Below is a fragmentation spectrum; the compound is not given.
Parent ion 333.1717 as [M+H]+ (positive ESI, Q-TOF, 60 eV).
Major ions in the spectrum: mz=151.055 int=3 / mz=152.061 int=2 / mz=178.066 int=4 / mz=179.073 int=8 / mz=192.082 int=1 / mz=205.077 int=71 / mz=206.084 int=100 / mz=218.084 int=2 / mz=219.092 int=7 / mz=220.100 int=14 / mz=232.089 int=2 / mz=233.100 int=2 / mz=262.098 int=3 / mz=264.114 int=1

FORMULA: C20H20N4O
SMILES: c1(-c2cc(C(=O)N3CC(N(C)C)C3)c3ccccc3n2)ccncc1
NAME: N,N-dimethyl-1-[2-(pyridin-4-yl)quinoline-4-carbonyl]azetidin-3-amine
